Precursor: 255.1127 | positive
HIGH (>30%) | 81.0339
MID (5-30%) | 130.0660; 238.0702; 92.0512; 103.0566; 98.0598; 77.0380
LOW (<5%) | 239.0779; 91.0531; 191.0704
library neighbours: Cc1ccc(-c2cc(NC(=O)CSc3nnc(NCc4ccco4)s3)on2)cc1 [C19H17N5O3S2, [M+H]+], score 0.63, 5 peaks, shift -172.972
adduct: [M+H]+
formula: C15H14N2O2
diagnostic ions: 91.0531 = benzyl/tropylium; 77.0380 = phenyl
smiles: N#Cc1ccc(CCC(=O)NCc2ccco2)cc1
instrument: Bruker timsTOF Pro 2
collision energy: 40 eV
ccs: 159.4
